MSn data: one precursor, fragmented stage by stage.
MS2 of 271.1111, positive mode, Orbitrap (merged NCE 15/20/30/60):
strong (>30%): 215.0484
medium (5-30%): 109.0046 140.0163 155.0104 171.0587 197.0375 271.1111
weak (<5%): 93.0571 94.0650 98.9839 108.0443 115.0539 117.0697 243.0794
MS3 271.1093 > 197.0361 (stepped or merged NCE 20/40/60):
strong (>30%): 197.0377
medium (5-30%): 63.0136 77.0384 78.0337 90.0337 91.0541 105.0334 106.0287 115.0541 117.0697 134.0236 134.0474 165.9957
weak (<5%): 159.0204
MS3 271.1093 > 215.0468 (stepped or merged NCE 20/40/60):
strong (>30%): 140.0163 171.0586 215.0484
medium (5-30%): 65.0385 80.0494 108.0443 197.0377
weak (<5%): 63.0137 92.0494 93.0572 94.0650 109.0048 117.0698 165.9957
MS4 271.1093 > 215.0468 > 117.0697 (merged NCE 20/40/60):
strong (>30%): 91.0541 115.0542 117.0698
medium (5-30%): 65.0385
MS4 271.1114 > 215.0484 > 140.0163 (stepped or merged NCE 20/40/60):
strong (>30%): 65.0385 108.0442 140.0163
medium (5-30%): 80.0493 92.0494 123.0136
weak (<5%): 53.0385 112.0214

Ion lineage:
C12H19N2O3S+ -(C4H8)-> C8H11N2O3S+ -(C2H5NO2)-> C6H6NOS+
Ionized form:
[M+H]+
Anyone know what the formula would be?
C12H18N2O3S
Report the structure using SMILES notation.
CC(C)(C)OC(=O)Nc1ccc(S(C)(=N)=O)cc1
